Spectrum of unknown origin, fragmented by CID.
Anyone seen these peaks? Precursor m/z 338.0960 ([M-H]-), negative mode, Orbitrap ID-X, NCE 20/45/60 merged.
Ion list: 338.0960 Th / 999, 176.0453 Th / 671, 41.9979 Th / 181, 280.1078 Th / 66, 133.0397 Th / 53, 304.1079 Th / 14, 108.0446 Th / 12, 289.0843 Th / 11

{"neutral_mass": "339.1041", "fragments": "133.0397 C7H5N2O-; 41.9979 CNO-", "formula": "C18H17N3O2S", "groups": "amide, benzene ring, pyridine, thiazole", "smiles": "Cc1ccc(-c2nc(NC(=O)c3ccc(=O)n(C)c3)sc2C)cc1"}
